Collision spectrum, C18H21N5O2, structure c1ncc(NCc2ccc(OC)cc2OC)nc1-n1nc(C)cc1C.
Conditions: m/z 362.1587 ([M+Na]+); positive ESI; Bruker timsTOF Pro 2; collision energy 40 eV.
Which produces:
Tall (over 30%): 121.0288; 149.0600; 153.0551 | Short (up to 5%): 109.0284; 155.0610; 205.1429
